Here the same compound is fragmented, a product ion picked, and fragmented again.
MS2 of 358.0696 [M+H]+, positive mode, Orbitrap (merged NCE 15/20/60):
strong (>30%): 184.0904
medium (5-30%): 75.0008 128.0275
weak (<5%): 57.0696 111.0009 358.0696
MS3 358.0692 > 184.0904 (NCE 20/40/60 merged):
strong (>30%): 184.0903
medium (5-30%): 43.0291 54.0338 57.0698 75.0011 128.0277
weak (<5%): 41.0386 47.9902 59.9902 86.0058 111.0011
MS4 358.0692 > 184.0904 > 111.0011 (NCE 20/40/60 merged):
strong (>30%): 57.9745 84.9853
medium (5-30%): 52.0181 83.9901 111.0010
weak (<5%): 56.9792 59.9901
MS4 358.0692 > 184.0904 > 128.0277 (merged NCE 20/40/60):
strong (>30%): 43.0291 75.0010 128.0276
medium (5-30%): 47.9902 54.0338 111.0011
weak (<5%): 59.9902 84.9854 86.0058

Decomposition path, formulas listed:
C13H21BrN5S+ -(C5H7BrN2)-> C8H14N3S+ -(C4H11N)-> C4H3N2S+
C13H21BrN5S+ -(C5H7BrN2)-> C8H14N3S+ -(C4H8)-> C4H6N3S+
formula	C13H20BrN5S
smiles	CCCCNc1nnc(CCn2nc(C)c(Br)c2C)s1
